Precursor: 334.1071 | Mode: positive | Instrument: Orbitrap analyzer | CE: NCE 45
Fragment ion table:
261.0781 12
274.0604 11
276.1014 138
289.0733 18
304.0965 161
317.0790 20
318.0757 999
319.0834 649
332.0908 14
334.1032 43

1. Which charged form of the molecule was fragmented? [M+H]+
2. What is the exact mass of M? 333.1001
3. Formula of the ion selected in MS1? C20H16NO4+
4. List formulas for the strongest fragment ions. 319.0834 C19H13NO4+; 318.0757 C19H12NO4+; 304.0965 C19H14NO3+; 276.1014 C18H14NO2+
5. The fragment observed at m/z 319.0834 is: C19H13NO4+
6. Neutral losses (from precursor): CH3 (a methyl radical) to 319.0834, CH2O (formaldehyde) to 304.0965
7. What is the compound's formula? C20H15NO4
8. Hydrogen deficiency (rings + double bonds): 14
9. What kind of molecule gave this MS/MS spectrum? Alkaloids and derivatives / Benzophenanthridine alkaloids
10. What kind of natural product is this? Alkaloids / Tyrosine alkaloids / Isoquinoline alkaloids
11. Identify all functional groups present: aniline nitrogen; benzene ring
12. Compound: Dihydrosanguinarine
13. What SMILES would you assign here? CN1Cc2c(ccc3c2OCO3)-c2ccc3cc4c(cc3c21)OCO4
14. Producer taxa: Chelidonium majus, Papaver somniferum, Papaver bracteatum and others
